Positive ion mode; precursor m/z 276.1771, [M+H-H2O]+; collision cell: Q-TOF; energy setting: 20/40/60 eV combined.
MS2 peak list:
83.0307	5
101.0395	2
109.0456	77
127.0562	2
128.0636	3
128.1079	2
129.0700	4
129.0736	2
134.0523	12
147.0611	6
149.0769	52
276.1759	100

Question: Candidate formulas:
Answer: C9H23N7O4 (-2.6 ppm), C17H24FNO2 (+4.4 ppm), C20H23NO (+8.3 ppm); 10 CHNOPSFCl formulas within 10 ppm
Question: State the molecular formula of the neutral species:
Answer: C17H24FNO2
Question: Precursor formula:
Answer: C17H23FNO+
Question: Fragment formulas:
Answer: 149.0769 C10H10F+, 134.0523 C9H7F+, 109.0456 C7H6F+
Question: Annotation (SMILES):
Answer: OCCC1(CNC2CC(c3ccc(F)cc3)C2)CCOC1
